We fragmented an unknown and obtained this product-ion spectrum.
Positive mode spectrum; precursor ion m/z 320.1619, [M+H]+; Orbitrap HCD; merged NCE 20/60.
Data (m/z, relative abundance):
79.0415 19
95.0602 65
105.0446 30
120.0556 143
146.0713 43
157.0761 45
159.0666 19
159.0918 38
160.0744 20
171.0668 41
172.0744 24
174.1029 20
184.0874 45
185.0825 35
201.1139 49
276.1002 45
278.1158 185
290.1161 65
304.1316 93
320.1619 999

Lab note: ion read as [M+H]+, so M = 320.1619 - 1.0073 = 319.1546 Da.
5 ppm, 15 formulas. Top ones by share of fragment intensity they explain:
C17H17N7 +0.3 ppm, 100%
C9H21N9O2S +2.3 ppm, 80%
C14H18FN7O -3.3 ppm, 78%
Fragment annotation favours C17H17N7, with a +0.3 ppm error and RDBE of 13.
Assigned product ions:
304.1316 C16H14N7+, loss of CH4
290.1161 C15H12N7+, loss of C2H6
278.1158 C14H12N7+, loss of C3H6
120.0556 C6H6N3+, loss of C11H12N4
95.0602 C5H7N2+, loss of C12H11N5
These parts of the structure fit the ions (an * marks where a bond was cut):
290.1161 *C(*)Cc1nc(N)ncc1-c1ccnc(Nc2ccncc2)n1
278.1158 *Cc1nc(N)ncc1-c1ccnc(Nc2ccncc2)n1
95.0602 *Nc1ccncc1
Class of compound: Pyrimidines and pyrimidine derivatives
Identity: Pik-iii, C17H17N7, structure Nc1ncc(-c2ccnc(Nc3ccncc3)n2)c(CC2CC2)n1.
